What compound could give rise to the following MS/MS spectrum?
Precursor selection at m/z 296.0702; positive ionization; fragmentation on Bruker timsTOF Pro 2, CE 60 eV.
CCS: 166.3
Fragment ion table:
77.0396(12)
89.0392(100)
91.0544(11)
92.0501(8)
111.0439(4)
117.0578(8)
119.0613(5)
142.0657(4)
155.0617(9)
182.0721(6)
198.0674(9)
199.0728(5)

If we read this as [M+H]+, the neutral should be 296.0702 - 1.0073 = 295.0629 Da.
Elemental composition C12H13N3O4S (+0.8 ppm, RDBE 8), picked from 51 formulas within 10 ppm.
Assigned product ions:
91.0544 C7H7+, loss of C5H7N3O4S; benzyl/tropylium
89.0392 C7H5+, loss of C5H9N3O4S
77.0396 C6H5+, loss of C6H9N3O4S; phenyl
Bond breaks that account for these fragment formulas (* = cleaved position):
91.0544 *Cc1cccc(*)c1
89.0392 *Cc1cccc(*)c1
77.0396 *c1cccc(*)c1
Assigned: N-(6-hydroxypyridazin-3-yl)-3-(methoxymethyl)benzene-1-sulfonamide / C12H13N3O4S / COCc1cccc(S(=O)(=O)Nc2ccc(O)nn2)c1
